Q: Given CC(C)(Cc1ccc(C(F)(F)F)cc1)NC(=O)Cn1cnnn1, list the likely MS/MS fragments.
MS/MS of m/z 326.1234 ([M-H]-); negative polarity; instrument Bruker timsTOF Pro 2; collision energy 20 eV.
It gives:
80.0255 (0.05)
97.0405 (0.04)
98.0351 (1.00)
159.0416 (0.17) C8H6F3-
298.0998 (0.03)
326.1229 (0.04) C14H15F3N5O-
